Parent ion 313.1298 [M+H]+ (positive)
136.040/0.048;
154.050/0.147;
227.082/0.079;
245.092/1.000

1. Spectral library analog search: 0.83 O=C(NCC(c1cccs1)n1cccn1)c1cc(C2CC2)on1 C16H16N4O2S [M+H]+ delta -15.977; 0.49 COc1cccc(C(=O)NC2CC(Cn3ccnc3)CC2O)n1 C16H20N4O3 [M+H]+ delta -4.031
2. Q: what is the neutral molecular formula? C16H16N4O3
3. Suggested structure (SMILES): c1ccn(C)c(=O)c1C(=O)NCC(c1ccco1)n1cccn1
4. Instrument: Orbitrap ID-X
5. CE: NCE 15%
